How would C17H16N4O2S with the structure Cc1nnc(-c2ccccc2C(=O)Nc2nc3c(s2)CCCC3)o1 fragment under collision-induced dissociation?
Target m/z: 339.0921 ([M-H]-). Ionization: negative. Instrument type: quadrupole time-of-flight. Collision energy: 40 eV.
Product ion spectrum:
strong (>30%): 145.0405 152.0414
medium (5-30%): 102.0348 151.0336 282.0707 297.0800
CCS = 182.2
